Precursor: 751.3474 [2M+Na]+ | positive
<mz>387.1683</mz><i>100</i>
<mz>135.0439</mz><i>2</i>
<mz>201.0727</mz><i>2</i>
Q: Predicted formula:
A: C22H24N2O3
Q: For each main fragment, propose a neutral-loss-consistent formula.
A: 387.1683 C22H24N2NaO3+
Q: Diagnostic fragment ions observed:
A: 135.0439 = methylenedioxybenzyl or methoxybenzoyl
Q: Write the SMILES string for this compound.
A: COc1ccc(C(=O)N2CCN(C(=O)C3(c4ccccc4)CC3)CC2)cc1
Q: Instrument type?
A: Bruker timsTOF Pro 2
Q: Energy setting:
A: 60 eV
Q: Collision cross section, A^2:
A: 273.2
